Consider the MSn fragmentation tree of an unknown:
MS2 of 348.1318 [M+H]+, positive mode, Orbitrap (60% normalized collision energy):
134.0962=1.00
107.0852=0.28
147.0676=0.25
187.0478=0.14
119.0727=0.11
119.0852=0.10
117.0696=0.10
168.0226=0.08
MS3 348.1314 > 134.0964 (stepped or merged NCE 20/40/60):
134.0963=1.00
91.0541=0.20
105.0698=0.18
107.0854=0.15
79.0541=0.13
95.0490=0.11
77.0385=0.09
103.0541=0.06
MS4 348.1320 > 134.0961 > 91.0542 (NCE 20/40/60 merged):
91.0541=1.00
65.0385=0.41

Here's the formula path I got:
C18H17F3N3O+ -(C9H5F3N2O)-> C9H12N+ -(C2H5N)-> C7H7+
Question: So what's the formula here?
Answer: C18H16F3N3O
Question: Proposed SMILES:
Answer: Cc1cc(C)cc(NC(=O)Cn2c(C(F)(F)F)nc3ccccc32)c1
